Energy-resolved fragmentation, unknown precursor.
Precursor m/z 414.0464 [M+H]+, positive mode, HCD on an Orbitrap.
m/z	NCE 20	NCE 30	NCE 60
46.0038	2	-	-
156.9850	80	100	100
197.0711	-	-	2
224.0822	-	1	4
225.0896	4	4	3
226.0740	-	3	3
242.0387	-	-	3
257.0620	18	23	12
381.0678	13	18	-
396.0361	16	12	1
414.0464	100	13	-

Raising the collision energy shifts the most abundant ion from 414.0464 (C20H14ClFN3O2S+) to 156.9850 (C7H3ClFO+).
Major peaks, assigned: 396.0361 C20H12ClFN3OS+, 381.0678 C20H13ClFN3O2+, 156.9850 C7H3ClFO+
Formula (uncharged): C20H13ClFN3O2S
Suggested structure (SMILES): CN1C(=O)c2cccnc2Sc2cc(NC(=O)c3c(F)cccc3Cl)ccc21
